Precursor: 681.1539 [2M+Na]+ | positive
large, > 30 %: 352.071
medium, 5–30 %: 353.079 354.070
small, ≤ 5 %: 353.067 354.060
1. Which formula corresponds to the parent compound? C14H14F3N3OS
2. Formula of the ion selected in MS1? C28H28F6N6NaO2S2+
3. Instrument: Bruker timsTOF Pro 2
4. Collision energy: 20 eV
5. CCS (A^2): 237.5
